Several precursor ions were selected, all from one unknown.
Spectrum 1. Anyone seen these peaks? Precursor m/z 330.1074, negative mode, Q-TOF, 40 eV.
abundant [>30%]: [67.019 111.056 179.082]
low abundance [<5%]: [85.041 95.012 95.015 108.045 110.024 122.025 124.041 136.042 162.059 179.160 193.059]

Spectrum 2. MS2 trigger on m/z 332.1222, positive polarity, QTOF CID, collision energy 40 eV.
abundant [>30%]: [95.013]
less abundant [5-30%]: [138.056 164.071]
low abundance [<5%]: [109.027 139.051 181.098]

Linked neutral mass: 331.1147 from 330.1074 as [M-H]-, 331.1149 from 332.1222 as [M+H]+
Assigned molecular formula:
C14H16F3N3O3
What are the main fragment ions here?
from the [M-H]- precursor, 179.082 C9H11N2O2-; 111.056 C5H7N2O-; 110.024 C5H4NO2-; 67.019 C4H3O-
Enter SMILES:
O=C(NC1(C(F)(F)F)CC1)N1CCN(C(=O)c2ccco2)CC1
